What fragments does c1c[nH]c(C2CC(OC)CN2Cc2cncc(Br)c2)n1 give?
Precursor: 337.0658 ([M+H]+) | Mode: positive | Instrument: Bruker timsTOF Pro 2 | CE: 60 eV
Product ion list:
90.0346 13
91.0425 19
116.9347 4
142.9500 21
169.9610 100
237.0042 6
